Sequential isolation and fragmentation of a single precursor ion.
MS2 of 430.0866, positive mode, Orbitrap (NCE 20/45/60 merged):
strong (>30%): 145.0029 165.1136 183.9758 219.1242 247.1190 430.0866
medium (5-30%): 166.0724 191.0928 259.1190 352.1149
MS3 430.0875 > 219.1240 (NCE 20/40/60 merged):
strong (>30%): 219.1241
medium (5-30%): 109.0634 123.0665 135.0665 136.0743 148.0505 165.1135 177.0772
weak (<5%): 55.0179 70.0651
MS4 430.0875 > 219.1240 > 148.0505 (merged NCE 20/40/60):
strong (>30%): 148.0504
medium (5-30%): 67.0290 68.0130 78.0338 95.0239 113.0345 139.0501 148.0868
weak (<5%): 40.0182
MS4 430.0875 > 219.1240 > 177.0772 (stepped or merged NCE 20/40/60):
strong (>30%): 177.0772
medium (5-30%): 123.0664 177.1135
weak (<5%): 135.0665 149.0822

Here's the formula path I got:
C19H21BrN5O2+ -(C8H6BrNO)-> C11H15N4O+ -(C4H9N)-> C7H6N3O+
C19H21BrN5O2+ -(C8H6BrNO)-> C11H15N4O+ -(C3H6)-> C8H9N4O+
Which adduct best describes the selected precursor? [M+H]+. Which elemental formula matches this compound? C19H20BrN5O2. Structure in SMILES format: c1(N2CCCC2)ncncc1NC(=O)C1CC(=O)N(c2cccc(Br)c2)C1. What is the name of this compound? 1-(3-bromophenyl)-5-oxo-N-[4-(pyrrolidin-1-yl)pyrimidin-5-yl]pyrrolidine-3-carboxamide.
